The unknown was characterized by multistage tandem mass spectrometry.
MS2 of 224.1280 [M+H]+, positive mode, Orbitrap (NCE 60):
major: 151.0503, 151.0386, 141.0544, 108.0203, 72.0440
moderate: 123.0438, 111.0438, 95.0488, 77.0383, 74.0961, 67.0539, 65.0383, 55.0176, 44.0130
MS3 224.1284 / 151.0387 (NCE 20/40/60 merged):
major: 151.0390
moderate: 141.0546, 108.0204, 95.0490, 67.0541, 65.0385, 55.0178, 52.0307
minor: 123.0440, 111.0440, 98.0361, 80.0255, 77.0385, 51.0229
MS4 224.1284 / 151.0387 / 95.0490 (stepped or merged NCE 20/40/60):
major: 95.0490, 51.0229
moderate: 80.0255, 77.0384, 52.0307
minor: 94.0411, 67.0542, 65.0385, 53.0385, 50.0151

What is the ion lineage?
C12H18NO3+, minus C4H11N gives C8H7O3+, minus C2O2 gives C6H7O+
Q: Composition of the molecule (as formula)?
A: C12H17NO3
Q: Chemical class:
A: Phenols / Methoxyphenols
Q: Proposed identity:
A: Ethamivan
Q: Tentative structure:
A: CCN(CC)C(=O)c1ccc(O)c(OC)c1
